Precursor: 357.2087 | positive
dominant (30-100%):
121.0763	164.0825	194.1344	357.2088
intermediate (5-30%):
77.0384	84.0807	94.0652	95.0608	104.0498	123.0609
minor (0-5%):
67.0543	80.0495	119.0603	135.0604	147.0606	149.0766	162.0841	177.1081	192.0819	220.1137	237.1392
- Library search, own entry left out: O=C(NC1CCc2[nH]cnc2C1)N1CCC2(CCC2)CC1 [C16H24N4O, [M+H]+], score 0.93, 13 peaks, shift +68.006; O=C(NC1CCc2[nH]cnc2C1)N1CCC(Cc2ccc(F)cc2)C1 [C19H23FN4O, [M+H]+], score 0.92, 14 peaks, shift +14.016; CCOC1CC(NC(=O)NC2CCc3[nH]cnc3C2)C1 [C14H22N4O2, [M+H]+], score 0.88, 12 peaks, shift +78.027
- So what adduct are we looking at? [M+H]+
- Possible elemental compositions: C20H25FN4O (+0.5 ppm), C12H24N10O3 (-5.2 ppm), C20H28N4S (-5.7 ppm), C15H31F2N2O3P (-7.3 ppm); 45 CHNOPSFCl formulas within 10 ppm
- Suggest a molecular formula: C20H25FN4O
- Top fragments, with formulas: 194.1344 C12H17FN+, 164.0825 C8H10N3O+, 123.0609 C8H8F+, 121.0763 C7H9N2+, 104.0498 C7H6N+, 95.0608 C5H7N2+, 94.0652 C6H8N+, 84.0807 C5H10N+
- Diagnostic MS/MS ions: 84.0807 = tetrahydropyridinium (piperidine type), 77.0384 = phenyl
- Report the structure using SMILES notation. Cc1cc(F)ccc1C1CCN(C(=O)NC2CCc3[nH]cnc3C2)CC1
- Instrument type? Bruker timsTOF Pro 2
- Energy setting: stepped 20/40/60 eV
- Collision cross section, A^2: 198.9
